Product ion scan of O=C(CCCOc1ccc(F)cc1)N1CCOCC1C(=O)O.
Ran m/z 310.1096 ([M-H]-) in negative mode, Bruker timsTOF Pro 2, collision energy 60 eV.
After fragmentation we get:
91.018 105
111.025 999
